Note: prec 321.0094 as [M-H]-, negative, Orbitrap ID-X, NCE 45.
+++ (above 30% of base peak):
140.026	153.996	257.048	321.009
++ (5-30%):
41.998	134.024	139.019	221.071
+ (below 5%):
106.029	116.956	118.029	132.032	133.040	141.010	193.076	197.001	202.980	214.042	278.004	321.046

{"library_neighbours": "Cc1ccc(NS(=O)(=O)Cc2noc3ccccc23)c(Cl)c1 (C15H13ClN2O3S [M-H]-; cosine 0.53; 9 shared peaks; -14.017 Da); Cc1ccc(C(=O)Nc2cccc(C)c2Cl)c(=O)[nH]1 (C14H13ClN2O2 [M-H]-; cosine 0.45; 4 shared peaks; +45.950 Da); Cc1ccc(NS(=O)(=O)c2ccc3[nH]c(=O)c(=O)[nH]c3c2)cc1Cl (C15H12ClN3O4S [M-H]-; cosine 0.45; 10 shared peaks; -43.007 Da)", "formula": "C14H11ClN2O3S", "diagnostic_ions": "41.998 = cyanate", "groups": "sulfonamide; urea; benzene ring; aryl chloride", "smiles": "C1(=O)Nc2ccccc2S(=O)(=O)N1c1ccc(C)c(Cl)c1"}
